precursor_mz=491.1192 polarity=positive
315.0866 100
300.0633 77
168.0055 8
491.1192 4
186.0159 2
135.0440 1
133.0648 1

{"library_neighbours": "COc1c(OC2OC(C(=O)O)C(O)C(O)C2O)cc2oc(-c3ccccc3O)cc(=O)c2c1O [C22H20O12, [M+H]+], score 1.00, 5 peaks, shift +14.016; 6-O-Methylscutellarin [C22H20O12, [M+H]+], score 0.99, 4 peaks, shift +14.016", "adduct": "[M+H]+", "candidate_formulas": "C20H22F4N4O2S2 (-0.2 ppm), C16H28ClFN4O6S2 (-0.7 ppm), C23H22O12 (+1.6 ppm), C21H19FN4O9 (-3.4 ppm); 249 CHNOPSFCl formulas within 5 ppm", "formula": "C23H22O12", "class": "Phenylpropanoids and polyketides > Flavonoids > Flavonoid glycosides", "np_class": "Shikimates and Phenylpropanoids > Flavonoids", "smiles": "C1(C(=O)O)OC(Oc2cc3oc(-c4ccc(OC)cc4)cc(=O)c3c(O)c2OC)C(O)C(O)C1O", "name": "Comanthoside B", "reported_from": "Comanthosphace japonica", "instrument": "Orbitrap ID-X", "collision_energy": "NCE 20/30/60 merged"}
